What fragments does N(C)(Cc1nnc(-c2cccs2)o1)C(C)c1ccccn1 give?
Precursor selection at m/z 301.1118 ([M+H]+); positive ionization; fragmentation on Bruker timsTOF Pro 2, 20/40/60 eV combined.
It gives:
78.034|11.2
106.065|100.0
149.108|81.5
301.112|3.8
